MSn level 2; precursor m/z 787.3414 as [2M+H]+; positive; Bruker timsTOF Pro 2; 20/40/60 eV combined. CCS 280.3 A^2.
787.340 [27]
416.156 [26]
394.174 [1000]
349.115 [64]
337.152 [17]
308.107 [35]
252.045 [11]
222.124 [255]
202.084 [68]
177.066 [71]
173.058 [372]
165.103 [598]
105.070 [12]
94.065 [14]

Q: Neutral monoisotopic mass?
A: 393.1664
Q: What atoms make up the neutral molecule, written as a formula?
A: C20H22F3N3O2
Q: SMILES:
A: CCNC(=O)c1cccc(NC(=O)CNC(c2ccc(C)cc2)C(F)(F)F)c1
